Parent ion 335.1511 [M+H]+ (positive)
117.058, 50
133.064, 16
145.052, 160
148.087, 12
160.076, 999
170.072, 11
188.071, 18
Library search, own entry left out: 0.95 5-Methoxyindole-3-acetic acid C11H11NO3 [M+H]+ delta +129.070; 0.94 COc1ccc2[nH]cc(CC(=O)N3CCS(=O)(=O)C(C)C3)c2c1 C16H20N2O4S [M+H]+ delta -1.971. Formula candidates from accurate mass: C19H18N4O2 (+2.5 ppm), C10H24ClFN4O5 (+5.7 ppm), C10H21F3N4O5 (-7.7 ppm); 57 CHNOPSFCl formulas within 10 ppm. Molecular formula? C19H18N4O2. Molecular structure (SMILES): CNc1ccc(C#N)cc1NC(=O)Cc1c[nH]c2ccc(OC)cc12. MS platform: Bruker timsTOF Pro 2. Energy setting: 40 eV. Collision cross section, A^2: 183.8.
